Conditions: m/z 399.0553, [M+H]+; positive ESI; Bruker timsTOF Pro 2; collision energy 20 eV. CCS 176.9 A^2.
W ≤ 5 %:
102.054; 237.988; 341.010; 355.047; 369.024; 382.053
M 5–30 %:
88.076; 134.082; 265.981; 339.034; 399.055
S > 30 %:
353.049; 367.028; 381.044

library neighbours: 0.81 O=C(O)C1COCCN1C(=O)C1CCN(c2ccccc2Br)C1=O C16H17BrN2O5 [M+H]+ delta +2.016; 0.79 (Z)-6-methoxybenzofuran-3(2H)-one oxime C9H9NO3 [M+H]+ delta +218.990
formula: C16H19BrN2O5
fragments: 381.044 C16H18BrN2O4+; 367.028 C15H16BrN2O4+; 353.049 C15H18BrN2O3+; 265.981 C11H9BrNO2+; 88.076 C4H10NO+
rdbe: 8
groups: carboxylic acid; amide; lactam; methoxy; benzene ring; aryl bromide
smiles: COCCN(CC(=O)O)C(=O)C1CCN(c2ccccc2Br)C1=O
